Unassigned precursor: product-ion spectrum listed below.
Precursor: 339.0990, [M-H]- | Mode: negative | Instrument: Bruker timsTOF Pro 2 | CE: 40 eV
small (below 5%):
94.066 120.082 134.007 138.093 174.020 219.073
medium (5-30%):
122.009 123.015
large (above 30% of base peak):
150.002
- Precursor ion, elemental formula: C16H17F2N2O2S-
- Assign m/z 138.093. C8H12NO-
- Deduce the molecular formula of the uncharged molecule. C16H18F2N2O2S
- Double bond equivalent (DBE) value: 8
- Which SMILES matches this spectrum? CCC(C(=O)Nc1ccc(SC(F)F)cc1)c1c(C)noc1C
